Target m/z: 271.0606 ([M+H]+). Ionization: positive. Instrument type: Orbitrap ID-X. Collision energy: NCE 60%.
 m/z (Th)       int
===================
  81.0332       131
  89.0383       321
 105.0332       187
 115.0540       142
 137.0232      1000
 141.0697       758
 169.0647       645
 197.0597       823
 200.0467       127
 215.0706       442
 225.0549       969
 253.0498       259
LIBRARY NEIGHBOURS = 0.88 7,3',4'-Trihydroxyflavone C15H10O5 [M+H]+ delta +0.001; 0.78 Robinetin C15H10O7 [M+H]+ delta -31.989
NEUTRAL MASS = 270.0528
FORMULA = C15H10O5
NEUTRAL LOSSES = H2O (water) to 253.0498
CLASS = Phenylpropanoids and polyketides > Isoflavonoids
NP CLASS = Shikimates and Phenylpropanoids; Isoflavonoids; Isoflavones
SMILES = O=c1c(-c2ccc(O)c(O)c2)coc2cc(O)ccc12
NAME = 3',4',7-Trihydroxyisoflavone
